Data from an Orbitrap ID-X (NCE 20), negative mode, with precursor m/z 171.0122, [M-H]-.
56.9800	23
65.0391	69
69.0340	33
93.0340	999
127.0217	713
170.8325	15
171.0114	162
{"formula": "C7H8O3S", "precursor_ion": "C7H7O3S-", "fragments": "127.0217 C6H7OS-", "groups": "carboxylic acid, alcohol, thiophene", "smiles": "Cc1ccc(C(O)C(=O)O)s1"}
